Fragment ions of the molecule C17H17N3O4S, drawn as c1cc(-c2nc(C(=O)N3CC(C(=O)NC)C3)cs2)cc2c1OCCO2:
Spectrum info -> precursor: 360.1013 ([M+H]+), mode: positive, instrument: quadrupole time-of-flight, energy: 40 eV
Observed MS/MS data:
MAJOR (30-100%):
246.023
MODERATE (5-30%):
264.035, 218.028, 174.056, 167.017
MINOR (0-5%):
245.038, 161.048
Ion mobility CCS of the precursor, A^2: 185.3
